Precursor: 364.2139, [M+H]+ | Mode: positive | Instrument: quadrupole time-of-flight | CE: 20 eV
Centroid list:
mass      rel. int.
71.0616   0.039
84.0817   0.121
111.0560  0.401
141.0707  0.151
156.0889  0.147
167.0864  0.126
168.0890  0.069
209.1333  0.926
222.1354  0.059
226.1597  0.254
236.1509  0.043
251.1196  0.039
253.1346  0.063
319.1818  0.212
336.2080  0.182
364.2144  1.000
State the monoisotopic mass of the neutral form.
363.2059
If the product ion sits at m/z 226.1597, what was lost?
C5H6N4O
So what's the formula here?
C21H25N5O
Tentative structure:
CC1(Cc2cccc3ccccc23)CCCN1C(=O)c1cn(CCN)nn1
